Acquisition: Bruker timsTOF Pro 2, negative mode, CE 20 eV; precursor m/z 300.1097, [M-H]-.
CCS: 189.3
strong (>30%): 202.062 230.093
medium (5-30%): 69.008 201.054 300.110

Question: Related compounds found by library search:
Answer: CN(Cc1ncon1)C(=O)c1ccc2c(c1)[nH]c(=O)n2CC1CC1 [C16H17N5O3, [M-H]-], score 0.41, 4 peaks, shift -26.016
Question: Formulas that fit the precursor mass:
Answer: C14H15N5O3 (-1.7 ppm), C14H18ClF2N3 (+4.1 ppm), C11H16FN5O4 (-5.5 ppm), C14H20FNO3S (+7.3 ppm), C13H20ClN3O3 (-7.8 ppm); 31 CHNOPSFCl formulas within 10 ppm
Question: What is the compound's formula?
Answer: C14H15N5O3
Question: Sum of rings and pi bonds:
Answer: 10
Question: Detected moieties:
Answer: amide; benzene ring; imidazole
Question: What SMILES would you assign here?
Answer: CCOc1nc2cc(C(=O)NC(C)c3ncon3)ccc2[nH]1
